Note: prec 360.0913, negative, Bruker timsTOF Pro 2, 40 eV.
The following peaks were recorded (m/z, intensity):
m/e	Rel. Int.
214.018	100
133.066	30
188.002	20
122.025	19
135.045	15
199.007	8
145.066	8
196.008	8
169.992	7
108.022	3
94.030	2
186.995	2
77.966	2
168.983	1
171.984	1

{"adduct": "[M-H]-", "formula": "C18H19NO5S", "groups": "sulfonamide, benzene ring", "smiles": "O=S(=O)(NCC1CCOc2ccccc21)c1cccc2c1OCCO2", "name": "N-[(3,4-dihydro-2H-1-benzopyran-4-yl)methyl]-2,3-dihydro-1,4-benzodioxine-5-sulfonamide"}
